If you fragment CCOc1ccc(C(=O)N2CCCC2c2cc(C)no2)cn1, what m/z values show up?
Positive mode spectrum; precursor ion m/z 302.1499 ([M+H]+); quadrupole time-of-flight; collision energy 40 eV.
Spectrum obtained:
strong (>30%): 122.0243
medium (5-30%): 150.0560 124.0763 112.0762 94.0292 70.0654
weak (<5%): 153.1033 136.0765 111.0925 96.0808
Ion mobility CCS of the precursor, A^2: 169.9
